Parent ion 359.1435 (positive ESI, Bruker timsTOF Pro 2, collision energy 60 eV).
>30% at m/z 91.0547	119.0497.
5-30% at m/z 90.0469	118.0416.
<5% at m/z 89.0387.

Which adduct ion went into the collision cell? [M+H]+
Mass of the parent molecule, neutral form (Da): 358.1351
Any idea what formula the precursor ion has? C19H23N2O3S+
Fragment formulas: 119.0497 C8H7O+; 118.0416 C8H6O+; 91.0547 C7H7+; 90.0469 C7H6+
Deduce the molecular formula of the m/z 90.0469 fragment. C7H6+
To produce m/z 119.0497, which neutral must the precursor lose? C11H16N2O2S
Key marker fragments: 91.0547 = benzyl/tropylium
What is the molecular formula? C19H22N2O3S
Degree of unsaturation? 10
Annotated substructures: amide; sulfonamide; benzene ring; piperidine
Structural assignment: NS(=O)(=O)Cc1cccc(C(=O)N2CCC(c3ccccc3)CC2)c1
